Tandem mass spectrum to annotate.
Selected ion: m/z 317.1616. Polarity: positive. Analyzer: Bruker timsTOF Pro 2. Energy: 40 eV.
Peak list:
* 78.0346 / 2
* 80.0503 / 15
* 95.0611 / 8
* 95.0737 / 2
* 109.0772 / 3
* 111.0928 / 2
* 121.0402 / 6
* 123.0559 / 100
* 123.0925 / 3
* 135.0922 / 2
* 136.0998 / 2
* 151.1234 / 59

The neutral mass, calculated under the [M+H]+ assumption, is 317.1616 - 1.0073 = 316.1543 Da.
Formula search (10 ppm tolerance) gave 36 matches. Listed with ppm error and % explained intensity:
C9H20N10OS +0.3 ppm, 100%
C13H21FN4O4 -1.1 ppm, 100%
C16H20N4O3 +2.5 ppm, 100%
C14H25N2O4P -2.8 ppm, 100%
Rather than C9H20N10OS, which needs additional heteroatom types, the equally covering C16H20N4O3 is selected (+2.5 ppm, RDBE 9).
Assigned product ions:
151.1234 C9H15N2+, loss of C7H6N2O3
123.0925 C7H11N2+, loss of C9H10N2O3
123.0559 C6H7N2O+, loss of C10H14N2O2
121.0402 C6H5N2O+, loss of C10H16N2O2
109.0772 C6H9N2+, loss of C10H12N2O3
95.0611 C5H7N2+, loss of C11H14N2O3
80.0503 C5H6N+, loss of C11H15N3O3
Our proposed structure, CCC(NC(=O)c1cc(C(=O)O)ccn1)c1c(C)nn(C)c1C, matches the formula C16H20N4O3.
